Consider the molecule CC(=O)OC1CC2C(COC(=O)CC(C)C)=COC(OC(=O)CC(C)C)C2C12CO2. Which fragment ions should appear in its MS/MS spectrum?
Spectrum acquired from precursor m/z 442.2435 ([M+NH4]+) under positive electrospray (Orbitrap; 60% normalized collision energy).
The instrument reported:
strong (>30%): 105.070 [C8H9+] 57.070 [C4H9+]
medium (5-30%): 151.075 [C9H11O2+] 133.065 [C9H9O+] 121.065 [C8H9O+] 103.054 91.054 [C7H7+] 85.065 [C5H9O+] 81.070 [C6H9+] 79.054 [C6H7+]
weak (<5%): 161.060 [C10H9O2+] 123.080 [C8H11O+] 115.054 95.085 [C7H11+] 95.049 [C6H7O+] 94.065
